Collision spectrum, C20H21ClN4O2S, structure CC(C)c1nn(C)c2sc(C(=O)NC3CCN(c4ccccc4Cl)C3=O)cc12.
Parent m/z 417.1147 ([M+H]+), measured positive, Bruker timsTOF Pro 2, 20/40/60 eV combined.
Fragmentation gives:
short [≤ 5 %]: 137.018 139.033 [C6H7N2S+] 140.027 194.038 [C8H8N3OS+] 220.054 [C10H10N3OS+] 389.121 [C19H22ClN4OS+]
medium [5–30 %]: 165.013 207.060 [C10H11N2OS+] 208.056 250.102 [C12H16N3OS+] 262.102 [C13H16N3OS+]
tall [> 30 %]: 417.116 [C20H22ClN4O2S+]
Collision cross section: 211.1
